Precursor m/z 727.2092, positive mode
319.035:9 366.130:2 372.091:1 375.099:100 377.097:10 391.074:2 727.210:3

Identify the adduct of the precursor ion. [2M+Na]+. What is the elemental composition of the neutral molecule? C16H20N2O5S. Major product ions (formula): 375.099 C16H20N2NaO5S+. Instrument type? Bruker timsTOF Pro 2. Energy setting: 20 eV. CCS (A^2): 261.7.
